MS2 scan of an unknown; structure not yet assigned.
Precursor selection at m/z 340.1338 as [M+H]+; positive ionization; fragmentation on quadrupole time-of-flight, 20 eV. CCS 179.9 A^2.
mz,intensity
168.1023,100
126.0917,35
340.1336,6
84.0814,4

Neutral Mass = 339.1253
Diagnostic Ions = 84.0814 = tetrahydropyridinium (piperidine type)
Formula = C15H21N3O4S
Smiles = s1c(NC(=O)CC2CCCCN2C(C)=O)nc(C)c1C(=O)OC
Name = methyl 2-[2-(1-acetylpiperidin-2-yl)acetamido]-4-methyl-1,3-thiazole-5-carboxylate
